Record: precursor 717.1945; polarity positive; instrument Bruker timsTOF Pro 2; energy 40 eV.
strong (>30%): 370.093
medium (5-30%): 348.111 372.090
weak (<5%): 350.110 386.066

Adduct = [2M+Na]+
Formula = C17H18ClN3O3
Precursor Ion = C34H36Cl2N6NaO6+
Fragments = 370.093 C17H18ClN3NaO3+
